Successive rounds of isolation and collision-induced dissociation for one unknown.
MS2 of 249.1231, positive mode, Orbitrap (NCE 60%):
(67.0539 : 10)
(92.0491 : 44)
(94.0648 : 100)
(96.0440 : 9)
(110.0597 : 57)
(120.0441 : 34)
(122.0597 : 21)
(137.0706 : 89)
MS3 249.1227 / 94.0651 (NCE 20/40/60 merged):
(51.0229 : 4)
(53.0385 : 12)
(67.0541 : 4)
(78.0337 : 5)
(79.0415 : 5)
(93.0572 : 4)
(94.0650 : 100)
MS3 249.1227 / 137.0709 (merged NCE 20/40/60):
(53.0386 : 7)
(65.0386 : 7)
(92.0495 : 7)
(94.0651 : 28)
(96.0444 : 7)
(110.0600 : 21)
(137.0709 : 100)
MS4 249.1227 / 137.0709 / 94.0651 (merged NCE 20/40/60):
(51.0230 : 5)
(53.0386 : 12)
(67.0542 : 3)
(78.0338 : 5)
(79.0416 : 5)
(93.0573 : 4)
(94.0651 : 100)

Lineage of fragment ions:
C13H17N2O3+, minus C7H9NO3 gives C6H8N+
C13H17N2O3+, minus C6H8O2 gives C7H9N2O+, minus CHNO gives C6H8N+
1. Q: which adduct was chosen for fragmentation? [M+H]+
2. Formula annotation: C13H16N2O3
3. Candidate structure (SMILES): Cc1ccc(C(=O)NC2CCC(C(=O)O)C2)cn1
